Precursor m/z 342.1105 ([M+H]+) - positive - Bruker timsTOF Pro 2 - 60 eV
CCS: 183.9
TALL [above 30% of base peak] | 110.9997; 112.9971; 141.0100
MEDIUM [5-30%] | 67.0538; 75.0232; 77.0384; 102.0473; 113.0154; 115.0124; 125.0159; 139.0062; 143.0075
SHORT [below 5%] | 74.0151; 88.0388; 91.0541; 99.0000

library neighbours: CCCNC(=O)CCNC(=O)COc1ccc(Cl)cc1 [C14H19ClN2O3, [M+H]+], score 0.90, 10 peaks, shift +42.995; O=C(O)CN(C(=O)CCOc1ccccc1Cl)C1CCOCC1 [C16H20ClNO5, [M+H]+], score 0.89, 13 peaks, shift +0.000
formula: C16H20ClNO5
precursor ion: C16H21ClNO5+
fragments: 141.0100 C7H6ClO+, 125.0159 C7H6Cl+, 113.0154 C6H6Cl+, 110.9997 C6H4Cl+, 102.0473 C8H6+, 77.0384 C6H5+, 75.0232 C6H3+, 67.0538 C5H7+
smiles: O=C(O)CN(C(=O)CCOc1ccc(Cl)cc1)C1CCOCC1
